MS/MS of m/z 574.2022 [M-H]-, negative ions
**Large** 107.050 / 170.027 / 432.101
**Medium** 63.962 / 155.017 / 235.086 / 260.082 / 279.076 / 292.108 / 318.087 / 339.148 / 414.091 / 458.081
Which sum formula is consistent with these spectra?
C31H33N3O6S
What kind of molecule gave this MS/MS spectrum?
Benzene and substituted derivatives / Benzenesulfonamides
Which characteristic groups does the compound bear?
amide, methoxy, sulfonamide, carbamate, benzene ring, indole
Title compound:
zafirlukast
Predicted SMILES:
O=S(=O)(NC(=O)c1ccc(Cc2cn(C)c3ccc(NC(=O)OC4CCCC4)cc23)c(OC)c1)c1ccccc1C
Which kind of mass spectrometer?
Orbitrap ID-X
Energy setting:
NCE 60
